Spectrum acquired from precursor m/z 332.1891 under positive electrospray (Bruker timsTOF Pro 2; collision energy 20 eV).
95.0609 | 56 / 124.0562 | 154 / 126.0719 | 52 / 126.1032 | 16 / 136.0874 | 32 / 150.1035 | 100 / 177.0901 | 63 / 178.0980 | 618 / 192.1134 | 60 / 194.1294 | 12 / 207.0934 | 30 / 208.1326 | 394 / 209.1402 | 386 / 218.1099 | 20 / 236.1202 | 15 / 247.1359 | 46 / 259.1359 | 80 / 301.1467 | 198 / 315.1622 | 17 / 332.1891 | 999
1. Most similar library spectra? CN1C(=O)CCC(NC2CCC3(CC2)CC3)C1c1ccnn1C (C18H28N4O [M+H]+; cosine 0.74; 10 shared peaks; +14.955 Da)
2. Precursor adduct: [M+H]+
3. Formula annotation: C17H22FN5O
4. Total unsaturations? 9
5. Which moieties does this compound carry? lactam, secondary amine, pyridine, pyrazole, aryl fluoride
6. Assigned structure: CC(NC1CCC(=O)N(C)C1c1ccnn1C)c1cncc(F)c1
7. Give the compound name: (5R,6R)-5-{[1-(5-fluoropyridin-3-yl)ethyl]amino}-1-methyl-6-(1-methyl-1H-pyrazol-5-yl)piperidin-2-one
